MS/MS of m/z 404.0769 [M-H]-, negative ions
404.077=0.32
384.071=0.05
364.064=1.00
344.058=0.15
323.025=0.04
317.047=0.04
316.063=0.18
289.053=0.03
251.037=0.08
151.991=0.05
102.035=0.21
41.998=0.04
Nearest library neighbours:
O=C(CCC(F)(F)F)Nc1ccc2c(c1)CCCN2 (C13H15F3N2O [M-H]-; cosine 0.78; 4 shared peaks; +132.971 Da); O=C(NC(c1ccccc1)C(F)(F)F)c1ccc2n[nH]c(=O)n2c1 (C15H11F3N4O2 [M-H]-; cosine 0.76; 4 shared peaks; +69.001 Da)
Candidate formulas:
C20H17F2NO4S (-1.1 ppm), C10H22Cl2N7O4P (-1.5 ppm), C13H14F3N7O3S (+2.7 ppm), C13H17F2N7O2S2 (-2.8 ppm), C20H15ClF3N3O (-3.5 ppm); 103 CHNOPSFCl formulas within 5 ppm
What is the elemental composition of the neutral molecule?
C20H15ClF3N3O
Structure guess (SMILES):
N#Cc1ccc(C2(C3CC3)c3cc(Cl)ccc3NC(=O)N2CC(F)(F)F)cc1
Which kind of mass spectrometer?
Orbitrap ID-X
Which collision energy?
merged NCE 20/30/60
